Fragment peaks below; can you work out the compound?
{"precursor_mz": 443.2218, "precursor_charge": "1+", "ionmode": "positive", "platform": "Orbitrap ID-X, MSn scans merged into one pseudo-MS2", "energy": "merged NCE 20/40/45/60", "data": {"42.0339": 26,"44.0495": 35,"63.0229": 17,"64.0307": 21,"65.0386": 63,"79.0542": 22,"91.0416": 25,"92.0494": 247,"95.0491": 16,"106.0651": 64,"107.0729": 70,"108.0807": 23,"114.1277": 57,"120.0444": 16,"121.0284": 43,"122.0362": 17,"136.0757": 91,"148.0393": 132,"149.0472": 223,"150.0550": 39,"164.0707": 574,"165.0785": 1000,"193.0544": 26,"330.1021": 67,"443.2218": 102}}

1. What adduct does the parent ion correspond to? [M+H]+
2. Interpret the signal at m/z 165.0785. C9H11NO2+
3. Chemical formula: C22H30N6O2S
4. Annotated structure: CN(C)c1cc2c(cc1Sc1nc3c(N)nccc3n1CCNCC(C)(C)C)OCO2
